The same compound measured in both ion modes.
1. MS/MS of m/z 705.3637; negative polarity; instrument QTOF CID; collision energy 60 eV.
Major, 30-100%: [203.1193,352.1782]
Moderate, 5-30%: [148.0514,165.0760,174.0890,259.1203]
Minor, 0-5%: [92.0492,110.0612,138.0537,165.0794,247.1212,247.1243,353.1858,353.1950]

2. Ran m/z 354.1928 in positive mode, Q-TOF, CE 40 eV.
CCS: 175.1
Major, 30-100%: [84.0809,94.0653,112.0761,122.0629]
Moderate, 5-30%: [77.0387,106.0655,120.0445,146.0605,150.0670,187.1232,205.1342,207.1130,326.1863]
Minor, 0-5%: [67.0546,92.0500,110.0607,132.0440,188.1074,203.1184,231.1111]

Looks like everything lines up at 353.1855 from 705.3637 as [2M-H]-, 353.1855 from 354.1928 as [M+H]+ neutral.
Anyone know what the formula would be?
C19H23N5O2
What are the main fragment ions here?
from the [2M-H]- precursor, 352.1782 C19H22N5O2-, 259.1203 C13H15N4O2-, 203.1193 C12H15N2O-, 165.0794 C7H9N4O-, 148.0514 C7H6N3O-
Top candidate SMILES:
N(C(=O)C1CCCN(C(=O)C2CCc3[nH]nnc3C2)C1)c1ccccc1
Molecule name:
N-phenyl-1-(4,5,6,7-tetrahydro-1H-1,2,3-benzotriazole-5-carbonyl)piperidine-3-carboxamide
